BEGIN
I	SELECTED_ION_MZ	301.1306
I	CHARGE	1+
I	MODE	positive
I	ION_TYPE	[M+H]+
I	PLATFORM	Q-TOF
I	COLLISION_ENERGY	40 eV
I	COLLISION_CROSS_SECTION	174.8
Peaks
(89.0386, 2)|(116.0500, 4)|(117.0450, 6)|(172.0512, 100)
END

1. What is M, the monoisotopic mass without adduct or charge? 300.1222
2. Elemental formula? C15H16N4O3
3. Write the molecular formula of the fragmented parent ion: C15H17N4O3+
4. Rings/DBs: 10
5. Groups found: ester; amide; benzene ring
6. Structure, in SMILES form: O=C(CNC(=O)c1cnn(-c2ccccc2)n1)OCC1CC1
7. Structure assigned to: cyclopropylmethyl 2-[(2-phenyl-2H-1,2,3-triazol-4-yl)formamido]acetate
